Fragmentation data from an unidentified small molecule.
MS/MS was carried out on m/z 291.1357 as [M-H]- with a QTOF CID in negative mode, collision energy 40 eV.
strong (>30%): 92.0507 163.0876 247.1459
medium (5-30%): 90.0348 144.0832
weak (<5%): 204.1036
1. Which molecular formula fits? C15H20N2O4
2. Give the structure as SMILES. C1CCOC1CN(CC)C(=O)c1ccc(C(=O)O)c(C)n1
3. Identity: 6-{ethyl[(oxolan-2-yl)methyl]carbamoyl}-2-methylpyridine-3-carboxylic acid
